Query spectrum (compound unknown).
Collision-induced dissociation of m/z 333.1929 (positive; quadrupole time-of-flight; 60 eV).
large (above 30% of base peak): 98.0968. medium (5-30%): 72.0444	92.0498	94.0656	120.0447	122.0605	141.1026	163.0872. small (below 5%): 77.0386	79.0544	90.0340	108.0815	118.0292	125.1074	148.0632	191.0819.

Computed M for [M+H]+: 333.1929 - 1.0073 = 332.1856
Of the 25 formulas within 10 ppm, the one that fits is C17H24N4O3 (+2.4 ppm, RDBE 8).
Main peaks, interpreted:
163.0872 C9H11N2O+, loss of C8H14N2O2
141.1026 C7H13N2O+, loss of C10H12N2O2
122.0605 C7H8NO+, loss of C10H17N3O2
120.0447 C7H6NO+, loss of C10H19N3O2
118.0292 C7H4NO+, loss of C10H21N3O2
98.0968 C6H12N+, loss of C11H13N3O3
94.0656 C6H8N+, loss of C11H17N3O3
92.0498 C6H6N+, loss of C11H19N3O3
72.0444 C3H6NO+, loss of C14H19N3O2
With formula C17H24N4O3, the structure that explains the spectrum is C1(C)CCN(C(=O)c2ccc(C(=O)N(C)C)nc2C)C(C(N)=O)C1.
